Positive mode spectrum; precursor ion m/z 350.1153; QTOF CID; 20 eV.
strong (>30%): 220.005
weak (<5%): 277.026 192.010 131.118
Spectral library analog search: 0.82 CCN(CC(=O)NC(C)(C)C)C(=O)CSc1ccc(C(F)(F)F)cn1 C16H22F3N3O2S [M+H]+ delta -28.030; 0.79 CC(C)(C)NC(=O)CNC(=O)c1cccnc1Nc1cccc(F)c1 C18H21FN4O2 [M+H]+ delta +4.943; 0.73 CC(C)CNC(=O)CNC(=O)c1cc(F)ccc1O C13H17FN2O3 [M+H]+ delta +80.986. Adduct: [M+H]+. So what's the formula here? C14H18F3N3O2S. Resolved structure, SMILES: CC(C)(C)NC(=O)CNC(=O)CSc1ccc(C(F)(F)F)cn1. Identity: N-tert-butyl-2-(2-{[5-(trifluoromethyl)pyridin-2-yl]sulfanyl}acetamido)acetamide.
